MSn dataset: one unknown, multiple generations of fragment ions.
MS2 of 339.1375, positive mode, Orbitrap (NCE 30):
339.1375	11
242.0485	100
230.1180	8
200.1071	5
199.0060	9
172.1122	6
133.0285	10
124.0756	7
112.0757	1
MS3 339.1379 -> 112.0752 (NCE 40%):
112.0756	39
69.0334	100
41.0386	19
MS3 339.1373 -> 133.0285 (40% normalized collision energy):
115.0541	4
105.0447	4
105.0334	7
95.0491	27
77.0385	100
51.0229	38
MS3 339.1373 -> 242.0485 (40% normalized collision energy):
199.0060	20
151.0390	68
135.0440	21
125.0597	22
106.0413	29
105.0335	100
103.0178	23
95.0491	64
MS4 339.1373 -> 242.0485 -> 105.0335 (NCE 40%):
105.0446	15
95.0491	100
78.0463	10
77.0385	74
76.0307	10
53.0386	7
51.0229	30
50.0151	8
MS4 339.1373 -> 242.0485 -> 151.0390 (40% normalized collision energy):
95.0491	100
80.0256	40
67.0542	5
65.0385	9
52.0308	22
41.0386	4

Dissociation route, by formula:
C16H23N2O4S+ -(C10H13NO3S)-> C6H10NO+
C16H23N2O4S+ -(C8H18N2O2S)-> C8H5O2+
C16H23N2O4S+ -(C6H11N)-> C10H12NO4S+ -(C3H7NO3S)-> C7H5O+
Adduct	[M+H]+
Formula	C16H22N2O4S
Smiles	C=C1CCN(C(=O)c2ccc(OC)c(S(=O)(=O)N(C)C)c2)CC1
